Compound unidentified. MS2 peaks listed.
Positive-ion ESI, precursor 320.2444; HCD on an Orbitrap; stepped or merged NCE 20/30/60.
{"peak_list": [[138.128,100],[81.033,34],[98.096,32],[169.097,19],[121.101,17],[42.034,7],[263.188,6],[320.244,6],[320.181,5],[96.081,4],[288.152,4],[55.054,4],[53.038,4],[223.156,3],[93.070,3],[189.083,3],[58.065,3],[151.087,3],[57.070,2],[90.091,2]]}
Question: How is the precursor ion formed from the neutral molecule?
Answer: [M+H]+
Question: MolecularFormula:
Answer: C17H29N5O
Question: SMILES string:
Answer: CC1(C)CC(=NNC(=O)c2cc(C(C)(C)C)[nH]n2)CC(C)(C)N1
